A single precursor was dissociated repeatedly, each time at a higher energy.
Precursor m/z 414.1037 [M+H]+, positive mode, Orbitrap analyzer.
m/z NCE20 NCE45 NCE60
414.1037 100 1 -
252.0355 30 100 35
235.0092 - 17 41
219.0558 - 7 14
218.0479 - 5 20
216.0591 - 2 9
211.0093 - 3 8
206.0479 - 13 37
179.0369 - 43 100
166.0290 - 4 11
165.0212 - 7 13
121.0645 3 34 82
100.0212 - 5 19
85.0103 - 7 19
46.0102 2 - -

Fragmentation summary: 252.0355 C11H11ClN3S+; 235.0092 C11H8ClN2S+; 218.0479 C11H9ClN3+; 206.0479 C10H9ClN3+; 121.0645 C8H9O+. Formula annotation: C21H20ClN3O2S. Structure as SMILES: c1cc(CCC(=O)Nc2c3c(nn2-c2ccc(Cl)cc2)CSC3)ccc1OC.
